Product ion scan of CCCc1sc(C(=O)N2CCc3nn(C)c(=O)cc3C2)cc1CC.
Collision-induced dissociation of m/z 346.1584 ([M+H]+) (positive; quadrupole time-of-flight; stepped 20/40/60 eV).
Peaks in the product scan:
tall (> 30 %): 346.1592 / 181.0690 / 164.0826 | medium (5–30 %): 124.0347 / 163.0748 / 152.0297 / 192.0776
Ion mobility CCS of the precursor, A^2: 192.1
